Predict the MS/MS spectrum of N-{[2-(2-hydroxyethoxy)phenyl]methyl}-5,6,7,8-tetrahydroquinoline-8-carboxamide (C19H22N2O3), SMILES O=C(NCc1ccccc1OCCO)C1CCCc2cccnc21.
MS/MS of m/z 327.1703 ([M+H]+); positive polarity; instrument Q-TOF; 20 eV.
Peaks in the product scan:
# +++ (over 30%)
133.065 [C9H9O+], 151.076 [C9H11O2+], 327.171 [C19H23N2O3+]
# ++ (5 to 30%)
177.103 [C10H13N2O+]
# + (up to 5%)
105.071 [C8H9+], 132.081 [C9H10N+], 160.076 [C10H10NO+], 189.102 [C11H13N2O+]
Collision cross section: 176.2
